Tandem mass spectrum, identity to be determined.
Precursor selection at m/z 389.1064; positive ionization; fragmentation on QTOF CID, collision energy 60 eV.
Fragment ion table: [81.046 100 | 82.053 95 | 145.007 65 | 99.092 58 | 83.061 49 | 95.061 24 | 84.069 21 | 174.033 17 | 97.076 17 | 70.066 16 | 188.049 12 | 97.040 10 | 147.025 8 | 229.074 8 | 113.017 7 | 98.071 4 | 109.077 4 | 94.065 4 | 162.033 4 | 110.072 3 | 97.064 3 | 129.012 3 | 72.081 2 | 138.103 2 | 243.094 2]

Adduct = [M+H]+
Formula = C13H20N6O4S2
Smiles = CC1CN(S(=O)(=O)c2cn(C)cn2)CCN1S(=O)(=O)c1cn(C)cn1
Name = 2-methyl-1,4-bis[(1-methyl-1H-imidazol-4-yl)sulfonyl]piperazine
